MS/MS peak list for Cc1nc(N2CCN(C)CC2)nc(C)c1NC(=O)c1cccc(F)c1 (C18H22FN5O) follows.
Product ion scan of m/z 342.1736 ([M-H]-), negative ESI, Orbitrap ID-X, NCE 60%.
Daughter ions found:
m/z 75.023  21 | 93.034  6 | 95.030  100 | 162.055  10 | 175.062  8 | 187.062  6 | 189.078  6 | 246.136  89 | 253.089  6 | 324.164  32 | 342.174  7
